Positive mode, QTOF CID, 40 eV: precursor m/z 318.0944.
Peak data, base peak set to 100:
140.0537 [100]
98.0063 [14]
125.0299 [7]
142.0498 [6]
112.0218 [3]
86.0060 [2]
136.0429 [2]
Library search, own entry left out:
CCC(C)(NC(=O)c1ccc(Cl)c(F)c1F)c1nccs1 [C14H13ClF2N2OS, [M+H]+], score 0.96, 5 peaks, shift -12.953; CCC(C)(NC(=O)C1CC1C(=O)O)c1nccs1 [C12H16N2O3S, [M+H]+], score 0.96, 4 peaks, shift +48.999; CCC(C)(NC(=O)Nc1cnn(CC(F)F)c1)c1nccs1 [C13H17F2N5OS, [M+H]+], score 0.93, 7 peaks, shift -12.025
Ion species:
[M+H]+
Neutral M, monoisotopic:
317.0868
Formula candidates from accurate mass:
C12H19N3O3S2 (+1.1 ppm), C15H15F4NS (+3.1 ppm), C9H21Cl2N5OS (+8.6 ppm), C11H18ClF2NO5 (+9.4 ppm); 58 CHNOPSFCl formulas within 10 ppm
What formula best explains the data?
C12H19N3O3S2
Fragment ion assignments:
140.0537 C7H10NS+; 125.0299 C6H7NS+; 112.0218 C5H6NS+
Calc. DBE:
5
Top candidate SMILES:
CCC(C)(NC(=O)N1CCS(=O)(=O)CC1)c1nccs1
